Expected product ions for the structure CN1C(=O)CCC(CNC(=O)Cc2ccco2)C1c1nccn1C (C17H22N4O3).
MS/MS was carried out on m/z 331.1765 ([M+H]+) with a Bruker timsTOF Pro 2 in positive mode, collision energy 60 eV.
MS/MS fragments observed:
80.050 ... 12
81.034 ... 9
81.058 ... 15
83.061 ... 21
94.066 ... 4
95.061 ... 23
96.081 ... 100
107.060 ... 4
118.053 ... 15
119.060 ... 6
120.068 ... 12
121.076 ... 42
124.076 ... 56
132.068 ... 8
133.076 ... 73
135.092 ... 30
146.084 ... 5
147.092 ... 30
163.087 ... 10
175.087 ... 5
CCS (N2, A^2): 175.2
